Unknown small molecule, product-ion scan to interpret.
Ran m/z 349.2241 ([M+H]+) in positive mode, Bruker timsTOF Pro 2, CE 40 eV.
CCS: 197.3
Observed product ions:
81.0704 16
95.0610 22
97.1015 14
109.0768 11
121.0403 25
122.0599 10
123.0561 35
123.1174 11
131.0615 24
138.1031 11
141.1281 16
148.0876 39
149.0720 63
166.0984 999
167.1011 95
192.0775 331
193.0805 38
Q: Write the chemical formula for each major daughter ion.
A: 192.0775 C9H10N3O2+, 166.0984 C8H12N3O+, 149.0720 C8H9N2O+, 148.0876 C8H10N3+, 123.0561 C6H7N2O+
Q: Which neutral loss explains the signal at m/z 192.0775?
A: C9H19NO
Q: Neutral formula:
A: C18H28N4O3
Q: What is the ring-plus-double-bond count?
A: 7
Q: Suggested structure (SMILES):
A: CN(C)C(=O)c1ccnc(NC(=O)NCC(C)(C)C2CCOCC2)c1
